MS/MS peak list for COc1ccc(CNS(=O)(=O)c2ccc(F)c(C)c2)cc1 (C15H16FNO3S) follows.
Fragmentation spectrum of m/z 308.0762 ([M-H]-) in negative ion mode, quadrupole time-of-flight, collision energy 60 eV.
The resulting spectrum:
• '292.0432': 8
• '173.0079': 41
• '123.0485': 5
• '122.0399': 4
• '120.0444': 6
• '118.0304': 100
• '109.0462': 62
• '93.0343': 7
CCS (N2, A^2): 173.4
